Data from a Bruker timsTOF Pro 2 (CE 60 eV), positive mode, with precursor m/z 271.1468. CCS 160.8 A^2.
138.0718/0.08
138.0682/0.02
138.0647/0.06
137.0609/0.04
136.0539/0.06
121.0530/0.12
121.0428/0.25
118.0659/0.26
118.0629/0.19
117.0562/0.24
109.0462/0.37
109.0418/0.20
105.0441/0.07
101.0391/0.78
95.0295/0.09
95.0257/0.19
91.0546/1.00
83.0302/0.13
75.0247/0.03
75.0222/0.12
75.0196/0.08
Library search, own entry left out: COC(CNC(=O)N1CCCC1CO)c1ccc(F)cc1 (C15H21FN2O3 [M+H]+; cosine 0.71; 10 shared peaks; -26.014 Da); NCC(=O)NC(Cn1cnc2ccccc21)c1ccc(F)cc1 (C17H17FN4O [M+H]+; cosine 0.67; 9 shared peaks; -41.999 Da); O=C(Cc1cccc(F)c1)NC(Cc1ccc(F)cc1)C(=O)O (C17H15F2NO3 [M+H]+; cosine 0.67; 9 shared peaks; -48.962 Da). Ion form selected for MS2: [M+H]+. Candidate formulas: C13H19FN2O3 (+5.7 ppm), C11H21F3N2S (+6.5 ppm), C16H18N2O2 (+10.0 ppm); 20 CHNOPSFCl formulas within 10 ppm. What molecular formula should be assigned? C13H19FN2O3. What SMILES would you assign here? COC(CNC(=O)NC(C)CO)c1ccc(F)cc1.
